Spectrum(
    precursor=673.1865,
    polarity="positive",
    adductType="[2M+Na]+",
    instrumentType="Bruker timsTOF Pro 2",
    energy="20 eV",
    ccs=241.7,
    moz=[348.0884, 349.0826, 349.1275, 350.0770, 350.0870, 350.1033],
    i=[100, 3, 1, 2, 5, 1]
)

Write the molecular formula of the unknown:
C15H19NO5S
Give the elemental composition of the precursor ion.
C30H38N2NaO10S2+
Identify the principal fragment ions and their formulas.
348.0884 C15H19NNaO5S+
